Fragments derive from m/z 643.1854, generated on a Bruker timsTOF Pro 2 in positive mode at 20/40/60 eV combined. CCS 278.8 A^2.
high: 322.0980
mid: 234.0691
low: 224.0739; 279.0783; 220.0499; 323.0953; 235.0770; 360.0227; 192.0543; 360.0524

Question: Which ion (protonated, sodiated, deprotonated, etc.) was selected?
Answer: [2M+H]+
Question: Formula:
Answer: C13H15N5O3S
Question: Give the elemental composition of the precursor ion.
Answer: C26H31N10O6S2+
Question: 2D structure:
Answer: COC(=O)c1c(NC(=O)Cn2cnnn2)sc2c1CCCC2
